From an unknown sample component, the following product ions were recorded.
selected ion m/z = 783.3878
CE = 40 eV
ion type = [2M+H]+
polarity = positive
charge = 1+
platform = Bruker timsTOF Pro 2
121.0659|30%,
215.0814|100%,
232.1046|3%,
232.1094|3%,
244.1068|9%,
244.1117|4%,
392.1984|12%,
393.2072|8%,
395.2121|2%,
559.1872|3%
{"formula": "C23H25N3O3", "smiles": "c1(C(=O)NCC2CCOC2c2ccccc2)cnn(Cc2ccc(OC)cc2)c1"}
